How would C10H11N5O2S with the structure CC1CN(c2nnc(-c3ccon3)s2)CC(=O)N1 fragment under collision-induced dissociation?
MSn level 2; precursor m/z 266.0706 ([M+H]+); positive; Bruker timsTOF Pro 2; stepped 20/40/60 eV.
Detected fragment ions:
70.066:3[C4H8N+] 71.991:2 94.017:2 95.025:5[C4H3N2O+] 110.035:3 151.992:6[C5H2N3OS+] 169.019:17[C5H5N4OS+] 181.019:7[C6H5N4OS+] 209.014:3[C7H5N4O2S+] 209.050:88[C8H9N4OS+] 238.076:87[C9H12N5OS+] 266.071:100[C10H12N5O2S+]
